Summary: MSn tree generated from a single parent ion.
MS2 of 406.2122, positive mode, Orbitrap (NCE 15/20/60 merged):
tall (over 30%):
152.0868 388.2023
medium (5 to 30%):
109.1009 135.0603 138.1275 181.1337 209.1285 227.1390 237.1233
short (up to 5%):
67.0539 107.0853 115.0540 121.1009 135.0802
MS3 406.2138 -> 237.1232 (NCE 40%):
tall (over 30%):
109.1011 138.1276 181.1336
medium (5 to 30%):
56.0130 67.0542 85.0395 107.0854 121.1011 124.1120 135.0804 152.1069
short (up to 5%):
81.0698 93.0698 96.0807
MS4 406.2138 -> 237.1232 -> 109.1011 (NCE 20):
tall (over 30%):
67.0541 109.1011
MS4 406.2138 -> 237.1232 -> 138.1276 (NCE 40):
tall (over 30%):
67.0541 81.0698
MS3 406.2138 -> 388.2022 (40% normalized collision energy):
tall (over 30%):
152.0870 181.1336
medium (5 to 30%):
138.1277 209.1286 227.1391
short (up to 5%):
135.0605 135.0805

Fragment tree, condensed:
C21H29FN3O4+ -(C9H12FNO)-> C12H17N2O3+ -(C4H4N2O3)-> C8H13+
C21H29FN3O4+ -(C9H12FNO)-> C12H17N2O3+ -(C3HNO3)-> C9H16N+
C21H29FN3O4+ -(H2O)-> C21H27FN3O3+
Adduct: [M+H]+
Formula: C21H28FN3O4
Smiles: CC1CC(C)CC2(C1)NC(=O)N(CC(=O)NC(C)C(O)c1ccc(F)cc1)C2=O
